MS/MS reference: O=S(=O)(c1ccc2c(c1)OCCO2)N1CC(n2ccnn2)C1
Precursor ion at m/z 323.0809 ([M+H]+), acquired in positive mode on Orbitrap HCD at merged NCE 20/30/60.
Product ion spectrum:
S (over 30%): [163.050 199.006 254.048]
M (5 to 30%): [107.012 151.039 153.054 323.080]
W (up to 5%): [79.054 109.044]
